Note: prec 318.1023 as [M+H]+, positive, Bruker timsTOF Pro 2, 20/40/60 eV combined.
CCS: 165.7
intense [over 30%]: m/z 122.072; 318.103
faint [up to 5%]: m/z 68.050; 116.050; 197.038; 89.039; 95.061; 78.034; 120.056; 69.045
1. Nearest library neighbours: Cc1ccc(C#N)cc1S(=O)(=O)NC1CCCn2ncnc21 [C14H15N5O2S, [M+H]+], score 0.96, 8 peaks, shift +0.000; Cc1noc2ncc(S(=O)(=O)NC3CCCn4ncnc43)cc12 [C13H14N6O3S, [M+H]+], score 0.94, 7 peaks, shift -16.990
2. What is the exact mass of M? 317.0946
3. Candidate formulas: C14H15N5O2S (+1.2 ppm), C9H10F3N9O (-3.2 ppm), C12H22Cl2FNO3 (-3.3 ppm); 54 CHNOPSFCl formulas within 10 ppm
4. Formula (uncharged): C14H15N5O2S
5. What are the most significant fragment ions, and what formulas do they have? 122.072 C6H8N3+; 116.050 C8H6N+; 68.050 C4H6N+
6. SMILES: Cc1cccc(S(=O)(=O)NC2CCCn3ncnc32)c1C#N
